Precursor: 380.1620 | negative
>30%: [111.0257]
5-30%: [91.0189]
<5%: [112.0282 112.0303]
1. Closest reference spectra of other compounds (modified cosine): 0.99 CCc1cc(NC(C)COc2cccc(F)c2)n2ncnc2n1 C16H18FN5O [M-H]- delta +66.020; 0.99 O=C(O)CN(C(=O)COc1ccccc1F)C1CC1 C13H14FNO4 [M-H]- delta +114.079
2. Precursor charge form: [M+HCOO]-
3. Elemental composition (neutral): C17H22FN3O3
4. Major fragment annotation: 111.0257 C6H4FO-, 91.0189 C6H3O-
5. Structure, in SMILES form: Cc1noc(C)c1CC(C)NC(=O)NCCOc1cccc(F)c1
6. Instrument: Bruker timsTOF Pro 2
7. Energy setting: 60 eV
8. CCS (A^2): 192.3
